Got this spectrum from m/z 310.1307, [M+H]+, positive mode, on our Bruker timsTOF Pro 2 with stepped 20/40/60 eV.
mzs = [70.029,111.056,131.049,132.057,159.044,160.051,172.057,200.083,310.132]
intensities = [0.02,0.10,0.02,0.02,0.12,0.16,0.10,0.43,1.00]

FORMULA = C16H15N5O2
SMILES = COc1cc(C(=O)Nc2nc3ccccc3n2C2CC2)ncn1
